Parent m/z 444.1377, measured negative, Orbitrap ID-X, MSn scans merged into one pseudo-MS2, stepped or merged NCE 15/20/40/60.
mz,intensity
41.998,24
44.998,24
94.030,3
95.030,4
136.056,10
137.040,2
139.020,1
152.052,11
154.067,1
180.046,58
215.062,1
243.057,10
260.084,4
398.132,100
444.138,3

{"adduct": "[M+HCOO]-", "formula": "C21H19F2N3O3", "fragments": "398.132 C21H18F2N3O3-; 260.084 C13H11FN3O2-; 243.057 C13H8FN2O2-; 180.046 C9H7FNO2-; 152.052 C8H7FNO-; 136.056 C8H7FN-; 95.030 C6H4F-; 41.998 CNO-", "neutral_losses": "CH2O2 (formic acid from the adduct) to 398.132", "diagnostic_ions": "41.998 = cyanate", "smiles": "O=C(NCc1ccc(Oc2cccnc2)c(F)c1)NCC(O)c1ccc(F)cc1"}
